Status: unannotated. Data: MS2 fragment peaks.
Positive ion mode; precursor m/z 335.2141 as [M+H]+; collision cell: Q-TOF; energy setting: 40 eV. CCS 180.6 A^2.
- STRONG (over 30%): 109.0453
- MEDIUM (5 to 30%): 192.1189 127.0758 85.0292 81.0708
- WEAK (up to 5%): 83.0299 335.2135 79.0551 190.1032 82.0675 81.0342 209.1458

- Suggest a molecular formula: C19H27FN2O2
- Structure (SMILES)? O=C(CCC1CCCO1)NC1CCN(Cc2ccc(F)cc2)CC1
